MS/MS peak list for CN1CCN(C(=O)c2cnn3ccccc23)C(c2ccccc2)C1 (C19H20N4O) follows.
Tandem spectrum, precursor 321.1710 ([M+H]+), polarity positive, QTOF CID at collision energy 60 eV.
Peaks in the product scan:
78.034   3
90.034   29
117.045   37
145.040   100
